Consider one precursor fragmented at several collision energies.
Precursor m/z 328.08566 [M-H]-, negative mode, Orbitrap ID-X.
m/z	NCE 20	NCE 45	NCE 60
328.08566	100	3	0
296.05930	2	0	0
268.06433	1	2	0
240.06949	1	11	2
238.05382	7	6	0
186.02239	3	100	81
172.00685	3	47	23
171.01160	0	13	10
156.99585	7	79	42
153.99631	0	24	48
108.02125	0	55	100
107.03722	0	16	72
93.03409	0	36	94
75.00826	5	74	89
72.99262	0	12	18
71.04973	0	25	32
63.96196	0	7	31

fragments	240.06949 C11H14NO3S-, 186.02239 C7H8NO3S-, 172.00685 C6H6NO3S-, 171.01160 C7H7O3S-, 156.99585 C6H5O3S-, 153.99631 C6H4NO2S-, 93.03409 C6H5O-, 75.00826 C2H3O3-
formula	C14H19NO6S
smiles	COc1ccccc1S(=O)(=O)N1CCC(OCC(=O)O)CC1
